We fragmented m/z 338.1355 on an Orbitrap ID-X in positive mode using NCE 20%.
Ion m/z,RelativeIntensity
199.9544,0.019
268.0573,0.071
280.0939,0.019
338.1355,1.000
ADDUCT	[M+H]+
FORMULA	C16H23N3OS2
FRAGMENTS	268.0573 C11H14N3OS2+
SMILES	CC(C)CCSc1nc(N)c2c3c(sc2n1)COC(C)(C)C3
